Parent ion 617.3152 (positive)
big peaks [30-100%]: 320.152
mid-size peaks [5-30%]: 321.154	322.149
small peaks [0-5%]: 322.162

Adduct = [2M+Na]+
Formula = C13H23N5OS
Instrument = Bruker timsTOF Pro 2
Collision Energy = 20 eV
Ccs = 256.8
